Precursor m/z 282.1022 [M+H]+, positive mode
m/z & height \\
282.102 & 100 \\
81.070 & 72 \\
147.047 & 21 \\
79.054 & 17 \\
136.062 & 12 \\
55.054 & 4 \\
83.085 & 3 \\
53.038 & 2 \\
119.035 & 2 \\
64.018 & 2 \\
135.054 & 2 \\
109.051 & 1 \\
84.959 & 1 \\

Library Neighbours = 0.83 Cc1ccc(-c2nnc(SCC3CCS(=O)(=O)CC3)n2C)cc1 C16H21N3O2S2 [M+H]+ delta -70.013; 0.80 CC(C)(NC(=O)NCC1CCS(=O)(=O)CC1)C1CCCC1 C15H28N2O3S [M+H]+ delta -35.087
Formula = C11H15N5O2S
Fragments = 147.047 C6H11O2S+; 81.070 C6H9+; 79.054 C6H7+
Groups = sulfone, pyrazole, pyrimidine
Smiles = O=S1(=O)CCC(CNc2ncnc3[nH]ncc23)CC1
Instrument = Orbitrap ID-X, MSn scans merged into one pseudo-MS2
Collision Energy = NCE 20/40/45/60 merged
